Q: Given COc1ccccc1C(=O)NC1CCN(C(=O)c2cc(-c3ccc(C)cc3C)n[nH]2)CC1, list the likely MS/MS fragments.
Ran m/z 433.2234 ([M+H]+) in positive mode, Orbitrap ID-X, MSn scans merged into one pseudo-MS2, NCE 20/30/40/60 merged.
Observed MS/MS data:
# 30-100%
63.023 [C5H3+]	92.026 [C6H4O+]	95.049 [C6H7O+]	135.044 [C8H7O2+]	433.223 [C25H29N4O3+]
# 5-30%
51.023 [C4H3+]	53.039 [C4H5+]	64.031 [C5H4+]	77.038 [C6H5+]	79.054 [C6H7+]	84.080 [C5H10N+]	105.045 [C6H5N2+]	124.076 [C7H10NO+]	161.071 [C9H9N2O+]	217.097 [C12H13N2O2+]	272.139	281.176 [C17H21N4+]	282.160 [C17H20N3O+]
# 0-5%
199.087 [C12H11N2O+]	285.160
